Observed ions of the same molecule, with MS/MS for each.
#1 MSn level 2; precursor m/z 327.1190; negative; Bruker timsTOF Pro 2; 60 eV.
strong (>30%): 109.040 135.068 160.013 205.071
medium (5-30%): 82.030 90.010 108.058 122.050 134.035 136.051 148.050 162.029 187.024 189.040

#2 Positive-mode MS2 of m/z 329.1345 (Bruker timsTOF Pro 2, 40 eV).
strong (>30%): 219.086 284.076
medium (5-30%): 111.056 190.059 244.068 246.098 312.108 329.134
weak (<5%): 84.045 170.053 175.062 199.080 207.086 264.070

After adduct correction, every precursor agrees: 328.1263 from 327.1190 as [M-H]-, 328.1272 from 329.1345 as [M+H]+.
FORMULA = C13H15F3N6O
FRAGMENTS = from the [M-H]- precursor, 205.071 C7H8F3N4-; 189.040 C6H4F3N4-; 160.013 C5HF3N3-; 135.068 C6H7N4-; 109.040 C5H5N2O-
SMILES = Cc1cc(=O)[nH]c(CNc2nc(N(C)C)cc(C(F)(F)F)n2)n1
